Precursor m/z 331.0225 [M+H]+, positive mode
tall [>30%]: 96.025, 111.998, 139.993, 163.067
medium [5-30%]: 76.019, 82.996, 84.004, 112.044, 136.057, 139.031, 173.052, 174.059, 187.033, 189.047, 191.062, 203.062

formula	C12H11FN2O4S2
fragments	96.025 C5H3FN+
smiles	COC(=O)c1scc(C)c1S(=O)(=O)Nc1ncccc1F
name	methyl 3-[(3-fluoropyridin-2-yl)sulfamoyl]-4-methylthiophene-2-carboxylate
instrument	Bruker timsTOF Pro 2
collision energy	60 eV
ccs	164.4
